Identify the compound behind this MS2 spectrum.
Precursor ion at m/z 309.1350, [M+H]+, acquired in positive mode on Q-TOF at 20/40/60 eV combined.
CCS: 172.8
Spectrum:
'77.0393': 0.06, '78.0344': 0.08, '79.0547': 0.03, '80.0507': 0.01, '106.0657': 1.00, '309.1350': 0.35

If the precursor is [M+H]+, then M = 309.1350 - 1.0073 = 308.1277 Da.
35 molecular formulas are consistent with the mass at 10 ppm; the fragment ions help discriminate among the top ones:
C10H16N10S -0.9 ppm, 100%
C17H16N4O2 +1.3 ppm, 100%
C12H17ClN8 +4.1 ppm, 100%
C15H15F3N4 +9.2 ppm, 100%
NOTE: C17H16N4O2 and C10H16N10S tie on coverage -> reporting C17H16N4O2 (+1.3 ppm, RDBE 12)
Fragment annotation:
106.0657 C7H8N+, loss of C10H9N3O2
78.0344 C5H4N+, loss of C12H13N3O2
77.0393 C6H5+, loss of C11H12N4O2; phenyl
Parts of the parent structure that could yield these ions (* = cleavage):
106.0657 *CCc1cccnc1
78.0344 *c1cccnc1
All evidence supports C17H16N4O2 with the connectivity Cc1cc(C(=O)OCCc2cccnc2)ccc1-n1cncn1.
